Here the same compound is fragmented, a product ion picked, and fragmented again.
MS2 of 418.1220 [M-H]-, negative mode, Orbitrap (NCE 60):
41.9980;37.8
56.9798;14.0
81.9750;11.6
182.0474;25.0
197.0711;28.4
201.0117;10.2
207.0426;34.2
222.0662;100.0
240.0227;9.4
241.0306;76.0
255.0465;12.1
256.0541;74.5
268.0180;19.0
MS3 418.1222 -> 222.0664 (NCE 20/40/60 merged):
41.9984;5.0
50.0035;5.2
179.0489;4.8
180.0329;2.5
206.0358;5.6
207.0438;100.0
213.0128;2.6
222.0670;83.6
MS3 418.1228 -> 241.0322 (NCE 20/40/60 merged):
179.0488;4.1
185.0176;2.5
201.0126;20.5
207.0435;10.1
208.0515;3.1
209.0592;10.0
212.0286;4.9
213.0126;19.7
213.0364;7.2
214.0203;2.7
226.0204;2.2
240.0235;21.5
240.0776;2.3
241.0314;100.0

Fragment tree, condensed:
C23H20N3O3S- -(C10H12O2S)-> C13H8N3O-
FORMULA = C23H21N3O3S
SMILES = c1ccnc2c1C(=O)N(C)c1ccc(NC(=O)CCc3cccc(OC)c3)cc1S2
NAME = 3-(3-methoxyphenyl)-N-(6-methyl-5-oxo-5,6-dihydropyrido[2,3-b][1,5]benzothiazepin-9-yl)propanamide
